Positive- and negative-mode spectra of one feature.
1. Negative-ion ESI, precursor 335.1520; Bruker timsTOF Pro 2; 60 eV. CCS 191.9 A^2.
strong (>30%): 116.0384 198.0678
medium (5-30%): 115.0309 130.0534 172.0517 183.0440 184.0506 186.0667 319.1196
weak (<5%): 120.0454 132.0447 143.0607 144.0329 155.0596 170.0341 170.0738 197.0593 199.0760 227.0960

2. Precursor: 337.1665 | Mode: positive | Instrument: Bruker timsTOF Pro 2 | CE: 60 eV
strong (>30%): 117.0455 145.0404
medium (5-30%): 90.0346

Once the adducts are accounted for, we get 336.1593 from 335.1520 as [M-H]-, 336.1592 from 337.1665 as [M+H]+.
Molecular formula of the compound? C19H20N4O2
Base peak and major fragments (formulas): from the [M+H]+ precursor, 145.0404 C8H5N2O+, 117.0455 C7H5N2+, 90.0346 C6H4N+
Report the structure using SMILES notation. COc1cccc(N2CCN(C(=O)c3ccc4[nH]cnc4c3)CC2)c1
